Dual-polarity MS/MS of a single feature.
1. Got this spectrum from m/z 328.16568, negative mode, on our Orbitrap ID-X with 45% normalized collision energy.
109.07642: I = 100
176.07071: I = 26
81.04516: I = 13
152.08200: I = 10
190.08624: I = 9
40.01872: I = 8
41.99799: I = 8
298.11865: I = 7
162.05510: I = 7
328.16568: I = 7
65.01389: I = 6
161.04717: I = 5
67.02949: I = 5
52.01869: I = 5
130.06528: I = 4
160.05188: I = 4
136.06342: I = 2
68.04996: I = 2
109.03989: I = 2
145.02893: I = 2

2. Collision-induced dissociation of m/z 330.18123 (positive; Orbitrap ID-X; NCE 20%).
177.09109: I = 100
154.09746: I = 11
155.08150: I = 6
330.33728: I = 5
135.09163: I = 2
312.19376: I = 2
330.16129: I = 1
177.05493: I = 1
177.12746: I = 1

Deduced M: 329.1730 from 328.16568 as [M-H]-, 329.1740 from 330.18123 as [M+H]+.
Question: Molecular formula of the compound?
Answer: C18H23N3O3
Question: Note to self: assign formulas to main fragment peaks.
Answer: from the [M+H]+ precursor, 177.09109 C11H13O2+, 154.09746 C7H12N3O+
Question: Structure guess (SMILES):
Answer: COc1cc2c(cc1OC)C(NC(=O)c1cc(C(C)C)[nH]n1)CC2
